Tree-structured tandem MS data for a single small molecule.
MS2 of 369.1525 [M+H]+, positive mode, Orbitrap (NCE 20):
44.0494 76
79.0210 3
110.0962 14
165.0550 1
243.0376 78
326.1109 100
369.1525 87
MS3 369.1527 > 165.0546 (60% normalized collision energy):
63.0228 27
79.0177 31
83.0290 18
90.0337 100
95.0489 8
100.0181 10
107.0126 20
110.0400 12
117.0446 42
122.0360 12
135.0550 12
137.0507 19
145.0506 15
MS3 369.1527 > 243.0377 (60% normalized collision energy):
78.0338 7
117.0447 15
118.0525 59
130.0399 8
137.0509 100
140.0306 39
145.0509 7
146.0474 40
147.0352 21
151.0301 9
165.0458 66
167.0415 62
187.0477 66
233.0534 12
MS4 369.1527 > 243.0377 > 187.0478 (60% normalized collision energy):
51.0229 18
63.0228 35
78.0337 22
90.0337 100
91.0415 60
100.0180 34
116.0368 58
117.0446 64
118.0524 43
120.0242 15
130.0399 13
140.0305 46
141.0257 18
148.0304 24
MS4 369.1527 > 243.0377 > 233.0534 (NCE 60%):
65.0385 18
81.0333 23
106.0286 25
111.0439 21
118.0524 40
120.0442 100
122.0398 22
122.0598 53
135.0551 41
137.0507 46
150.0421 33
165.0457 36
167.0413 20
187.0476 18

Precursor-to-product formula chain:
C17H20F3N4O2+ -(C7H14N2)-> C10H6F3N2O2+ -(C2O2)-> C8H6F3N2+
1. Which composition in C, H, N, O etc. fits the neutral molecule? C17H19F3N4O2
2. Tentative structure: CN1CC=C(CNC(=O)c2ccc3c(c2)[nH]c(=O)n3CC(F)(F)F)CC1
